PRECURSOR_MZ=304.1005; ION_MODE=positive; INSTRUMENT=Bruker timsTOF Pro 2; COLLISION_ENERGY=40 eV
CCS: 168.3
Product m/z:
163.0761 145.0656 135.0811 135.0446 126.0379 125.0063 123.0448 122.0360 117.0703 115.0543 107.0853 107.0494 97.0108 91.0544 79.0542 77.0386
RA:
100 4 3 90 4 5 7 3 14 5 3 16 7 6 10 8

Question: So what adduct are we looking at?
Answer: [M+H]+
Question: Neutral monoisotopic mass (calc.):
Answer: 303.0929
Question: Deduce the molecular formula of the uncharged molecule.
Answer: C16H17NO3S
Question: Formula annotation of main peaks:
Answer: 163.0761 C10H11O2+, 135.0446 C8H7O2+, 117.0703 C9H9+, 107.0494 C7H7O+, 79.0542 C6H7+
Question: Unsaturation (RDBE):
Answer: 9
Question: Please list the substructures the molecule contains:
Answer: amide, benzene ring, thiophene
Question: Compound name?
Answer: N-[(3,4-dihydro-2H-1,5-benzodioxepin-6-yl)methyl]-2-(thiophen-2-yl)acetamide
Question: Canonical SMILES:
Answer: O=C(Cc1cccs1)NCc1cccc2c1OCCCO2
